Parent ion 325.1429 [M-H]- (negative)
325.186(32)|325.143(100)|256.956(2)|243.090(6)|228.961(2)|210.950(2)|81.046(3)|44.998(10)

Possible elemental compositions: C13H19FN6O3 (-0.3 ppm), C8H20ClFN10O (+2.3 ppm), C12H26N2O6S (-3.0 ppm), C16H18N6O2 (+3.2 ppm), C8H23ClN10S (-4.5 ppm); 22 CHNOPSFCl formulas within 5 ppm. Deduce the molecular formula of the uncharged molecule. C16H18N6O2. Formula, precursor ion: C16H17N6O2-. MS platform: Orbitrap ID-X. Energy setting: NCE 20%.
